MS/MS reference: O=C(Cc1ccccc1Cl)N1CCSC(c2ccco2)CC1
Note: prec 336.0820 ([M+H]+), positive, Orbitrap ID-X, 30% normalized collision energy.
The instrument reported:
strong (>30%): 90.037 [C3H8NS+] 107.049 [C7H7O+]
medium (5-30%): 79.054 [C6H7+] 125.015 [C7H6Cl+] 242.040 [C11H13ClNOS+]
weak (<5%): 95.049 [C6H7O+] 110.989 [C5H3OS+] 212.074 [C10H14NO2S+]
